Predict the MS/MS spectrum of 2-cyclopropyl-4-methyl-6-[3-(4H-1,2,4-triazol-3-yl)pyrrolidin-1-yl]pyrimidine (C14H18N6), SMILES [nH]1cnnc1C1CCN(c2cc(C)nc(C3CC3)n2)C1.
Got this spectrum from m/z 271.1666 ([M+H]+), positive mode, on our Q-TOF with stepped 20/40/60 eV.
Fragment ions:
>30%: 162.1031, 271.1669
5-30%: 133.0764, 202.1344
<5%: 94.0652, 122.0717, 135.0924, 150.1028, 243.1611
Ion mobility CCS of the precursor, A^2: 166.1
